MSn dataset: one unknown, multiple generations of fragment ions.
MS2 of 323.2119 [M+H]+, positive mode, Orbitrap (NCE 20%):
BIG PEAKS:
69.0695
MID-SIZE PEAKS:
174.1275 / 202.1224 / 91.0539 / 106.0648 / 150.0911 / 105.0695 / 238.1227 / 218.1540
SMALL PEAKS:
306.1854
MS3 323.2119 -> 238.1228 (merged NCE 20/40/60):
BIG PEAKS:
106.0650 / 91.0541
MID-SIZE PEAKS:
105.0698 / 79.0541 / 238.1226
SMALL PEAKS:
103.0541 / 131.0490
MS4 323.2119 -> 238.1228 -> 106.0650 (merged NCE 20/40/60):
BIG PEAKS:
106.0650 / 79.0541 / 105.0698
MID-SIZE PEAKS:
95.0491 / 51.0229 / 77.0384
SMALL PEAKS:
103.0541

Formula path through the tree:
C21H27N2O+ -(C5H11N)-> C16H16NO+ -(C9H8O)-> C7H8N+
Formula: C21H26N2O
Smiles: CC(C1CC1)N(Cc1ccccc1)C(=O)CC(N)c1ccccc1
